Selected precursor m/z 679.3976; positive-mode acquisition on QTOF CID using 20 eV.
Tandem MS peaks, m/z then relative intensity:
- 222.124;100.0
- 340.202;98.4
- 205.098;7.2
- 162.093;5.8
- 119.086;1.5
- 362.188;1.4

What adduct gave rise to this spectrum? [2M+H]+. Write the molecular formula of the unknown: C20H25N3O2. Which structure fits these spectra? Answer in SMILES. CC(=O)Nc1cccc(C(C)NC(=O)NC(C)c2ccc(C)cc2)c1. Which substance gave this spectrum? N-{3-[1-({[1-(4-methylphenyl)ethyl]carbamoyl}amino)ethyl]phenyl}acetamide.
